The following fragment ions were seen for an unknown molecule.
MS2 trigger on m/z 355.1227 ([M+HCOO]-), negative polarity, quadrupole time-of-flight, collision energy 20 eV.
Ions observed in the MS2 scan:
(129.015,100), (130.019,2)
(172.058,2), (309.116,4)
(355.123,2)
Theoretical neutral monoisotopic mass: 310.1241
Ion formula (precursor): C15H17F2N4O4-
Composition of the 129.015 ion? C6H3F2O-
Deduce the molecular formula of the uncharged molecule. C14H16F2N4O2
Please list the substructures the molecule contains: urea; benzene ring; imidazole; aryl fluoride
Title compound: 1-[2-(3,4-difluorophenoxy)ethyl]-3-[2-(1H-imidazol-1-yl)ethyl]urea
Tentative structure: O=C(NCCOc1ccc(F)c(F)c1)NCCn1ccnc1
